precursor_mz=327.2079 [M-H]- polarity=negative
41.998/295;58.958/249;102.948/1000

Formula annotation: C20H28N2O2. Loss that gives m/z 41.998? C19H27NO. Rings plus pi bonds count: 8. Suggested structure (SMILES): C1CCCC(NC(=O)C2CC(=O)N(Cc3ccc(C)cc3)C2)CC1. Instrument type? Orbitrap ID-X. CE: NCE 60%.
